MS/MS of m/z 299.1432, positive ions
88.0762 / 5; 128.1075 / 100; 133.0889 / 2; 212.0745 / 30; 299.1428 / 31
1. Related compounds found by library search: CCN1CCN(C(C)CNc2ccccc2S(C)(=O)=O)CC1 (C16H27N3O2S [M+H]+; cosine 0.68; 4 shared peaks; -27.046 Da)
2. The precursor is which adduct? [M+H]+
3. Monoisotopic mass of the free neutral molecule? 298.1351
4. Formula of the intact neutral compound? C14H22N2O3S
5. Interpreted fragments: 212.0745 C10H14NO2S+, 128.1075 C7H14NO+, 88.0762 C4H10NO+
6. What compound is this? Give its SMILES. CC(CN1CCOCC1)Nc1ccc(S(C)(=O)=O)cc1
7. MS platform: Bruker timsTOF Pro 2
8. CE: 20 eV
9. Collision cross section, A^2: 169.7
